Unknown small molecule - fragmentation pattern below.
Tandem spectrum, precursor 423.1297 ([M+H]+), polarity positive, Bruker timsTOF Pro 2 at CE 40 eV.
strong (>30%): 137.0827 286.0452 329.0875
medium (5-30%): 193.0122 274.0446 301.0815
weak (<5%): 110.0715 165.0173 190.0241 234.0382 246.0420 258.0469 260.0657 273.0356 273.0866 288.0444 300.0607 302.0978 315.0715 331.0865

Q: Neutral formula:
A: C22H19FN4O2S
Q: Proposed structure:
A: Cc1nnc2n1CCN(C(=O)c1sc3cccc(F)c3c1COc1ccccc1)C2
